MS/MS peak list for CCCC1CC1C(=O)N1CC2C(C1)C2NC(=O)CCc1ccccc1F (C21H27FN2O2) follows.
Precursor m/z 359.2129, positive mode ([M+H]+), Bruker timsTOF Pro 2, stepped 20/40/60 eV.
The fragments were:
strong (>30%): 82.065 [C5H8N+] 123.061 [C8H8F+] 209.165 [C12H21N2O+] 359.214 [C21H28FN2O2+]
medium (5-30%): 67.042 [C4H5N+] 70.065 [C4H8N+] 77.039 [C6H5+] 83.085 [C6H11+] 99.092 [C5H11N2+] 103.055 [C8H7+] 109.045 [C7H6F+] 111.081 [C7H11O+] 125.071 [C6H9N2O+] 128.108 [C7H14NO+] 180.139 192.139 249.140 [C14H18FN2O+]
